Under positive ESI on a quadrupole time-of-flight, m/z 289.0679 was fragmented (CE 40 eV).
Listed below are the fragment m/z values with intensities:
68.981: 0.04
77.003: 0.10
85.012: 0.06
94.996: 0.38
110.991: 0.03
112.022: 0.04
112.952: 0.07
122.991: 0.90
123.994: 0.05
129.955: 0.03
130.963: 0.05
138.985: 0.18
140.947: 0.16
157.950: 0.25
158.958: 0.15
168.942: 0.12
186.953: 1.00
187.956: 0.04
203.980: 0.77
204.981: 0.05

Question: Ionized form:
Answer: [M+H]+
Question: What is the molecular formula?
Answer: C11H16N2O3S2
Question: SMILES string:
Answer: CCN(C(=O)c1sc(S(N)(=O)=O)cc1C)C1CC1
Question: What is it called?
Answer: N-cyclopropyl-N-ethyl-3-methyl-5-sulfamoylthiophene-2-carboxamide
